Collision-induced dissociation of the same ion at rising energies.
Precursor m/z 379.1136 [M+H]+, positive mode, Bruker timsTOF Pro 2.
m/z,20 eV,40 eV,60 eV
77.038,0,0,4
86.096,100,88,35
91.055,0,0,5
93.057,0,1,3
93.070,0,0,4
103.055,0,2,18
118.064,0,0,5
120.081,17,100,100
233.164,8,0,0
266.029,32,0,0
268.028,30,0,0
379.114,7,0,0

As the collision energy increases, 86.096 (C5H12N+) gives way to 120.081 (C8H10N+) as the dominant ion.
{"fragments": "266.029 C11H13BrN3+; 120.081 C8H10N+; 103.055 C8H7+; 86.096 C5H12N+", "formula": "C17H23BrN4O", "smiles": "c1(CCn2cc(Br)cn2)ccc(NC(=O)C(N)CC(C)C)cc1"}
